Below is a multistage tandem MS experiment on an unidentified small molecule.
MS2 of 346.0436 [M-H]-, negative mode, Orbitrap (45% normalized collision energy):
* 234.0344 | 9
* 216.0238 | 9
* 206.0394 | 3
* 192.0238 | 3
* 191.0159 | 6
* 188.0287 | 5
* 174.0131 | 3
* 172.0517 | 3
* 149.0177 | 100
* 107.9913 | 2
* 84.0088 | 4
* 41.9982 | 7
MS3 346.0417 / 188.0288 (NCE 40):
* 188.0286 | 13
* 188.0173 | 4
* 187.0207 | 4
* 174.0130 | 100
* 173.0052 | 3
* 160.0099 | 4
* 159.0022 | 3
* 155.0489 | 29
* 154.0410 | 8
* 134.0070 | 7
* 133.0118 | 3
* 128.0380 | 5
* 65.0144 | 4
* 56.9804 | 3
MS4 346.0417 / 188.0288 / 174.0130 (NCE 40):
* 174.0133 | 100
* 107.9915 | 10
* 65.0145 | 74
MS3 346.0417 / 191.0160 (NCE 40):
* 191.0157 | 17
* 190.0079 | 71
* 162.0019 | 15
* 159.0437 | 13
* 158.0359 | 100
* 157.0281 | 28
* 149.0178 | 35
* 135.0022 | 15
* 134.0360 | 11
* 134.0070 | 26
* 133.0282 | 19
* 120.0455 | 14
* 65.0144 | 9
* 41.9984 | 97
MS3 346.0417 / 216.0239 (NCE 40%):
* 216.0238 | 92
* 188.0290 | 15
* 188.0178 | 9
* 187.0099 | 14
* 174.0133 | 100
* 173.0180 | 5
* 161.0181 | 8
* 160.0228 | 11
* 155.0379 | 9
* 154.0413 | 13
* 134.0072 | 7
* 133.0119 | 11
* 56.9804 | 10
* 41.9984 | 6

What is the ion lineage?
C16H13ClN3O2S-, minus C7H7ClO2 gives C9H6N3S-, minus CH2 gives C8H4N3S-
C16H13ClN3O2S-, minus C8H8ClO gives C8H5N3OS-
C16H13ClN3O2S-, minus C6H7ClO gives C10H6N3OS-
formula: C16H14ClN3O2S
smiles: c1ccc(C(O)CNC(=O)c2cn[nH]c2-c2ccsc2)cc1Cl
